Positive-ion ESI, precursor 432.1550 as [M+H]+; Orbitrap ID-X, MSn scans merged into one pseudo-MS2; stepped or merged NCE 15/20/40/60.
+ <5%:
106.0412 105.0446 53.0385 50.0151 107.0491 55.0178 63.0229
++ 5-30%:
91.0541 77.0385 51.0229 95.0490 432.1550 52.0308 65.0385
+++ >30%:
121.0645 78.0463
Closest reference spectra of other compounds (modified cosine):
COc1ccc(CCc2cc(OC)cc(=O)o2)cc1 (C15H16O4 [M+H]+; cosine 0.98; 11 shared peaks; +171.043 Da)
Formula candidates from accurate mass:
C22H23F2N3O2S (-0.4 ppm), C24H21N3O5 (-0.9 ppm), C17H18FN9O4 (+2.7 ppm), C13H23F6N3O6 (-3.2 ppm), C18H26ClN3O7 (+4.2 ppm); 92 CHNOPSFCl formulas within 5 ppm
So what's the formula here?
C24H21N3O5
Give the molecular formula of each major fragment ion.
121.0645 C8H9O+, 106.0412 C7H6O+, 95.0490 C6H7O+, 91.0541 C7H7+, 78.0463 C6H6+, 77.0385 C6H5+, 65.0385 C5H5+
Loss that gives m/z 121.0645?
C16H13N3O4
Substructure-indicative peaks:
121.0645 = methoxybenzyl; 91.0541 = benzyl/tropylium; 77.0385 = phenyl
Any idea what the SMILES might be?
COC(=O)c1ccc(Cn2c(=O)n(Cc3ccc(OC)cc3)c(=O)c3ncccc32)cc1
